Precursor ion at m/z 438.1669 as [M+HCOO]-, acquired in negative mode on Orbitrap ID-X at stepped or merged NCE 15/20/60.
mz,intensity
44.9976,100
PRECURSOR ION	C23H24N3O6-
FORMULA	C22H23N3O4
RDBE	13
SMILES	C(=O)(c1ccc2c(c1)OCO2)N1CCC2(CC1)NC(=O)c1cc(C)ccc1N2C
